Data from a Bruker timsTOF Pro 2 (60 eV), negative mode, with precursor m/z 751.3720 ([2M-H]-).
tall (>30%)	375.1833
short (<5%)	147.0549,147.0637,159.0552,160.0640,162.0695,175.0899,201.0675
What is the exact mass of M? 376.1899. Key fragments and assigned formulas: 375.1833 C22H23N4O2-, 159.0552 C9H7N2O-, 147.0549 C8H7N2O-. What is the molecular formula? C22H24N4O2. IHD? 13. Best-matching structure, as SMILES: Cc1[nH]c(=O)c(C#N)c(C)c1CCC(=O)NCCCn1ccc2ccccc21. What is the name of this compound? 3-(5-cyano-2,4-dimethyl-6-oxo-1,6-dihydropyridin-3-yl)-N-[3-(1H-indol-1-yl)propyl]propanamide.
